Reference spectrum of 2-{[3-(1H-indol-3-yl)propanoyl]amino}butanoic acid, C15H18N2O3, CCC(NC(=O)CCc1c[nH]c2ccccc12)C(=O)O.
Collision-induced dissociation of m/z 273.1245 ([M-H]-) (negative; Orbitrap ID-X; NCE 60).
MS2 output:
58.029 37 C2H4NO-
100.076 34 C5H10NO-
102.055 999 C4H8NO2-
116.050 119 C8H6N-
142.065 29 C10H8N-
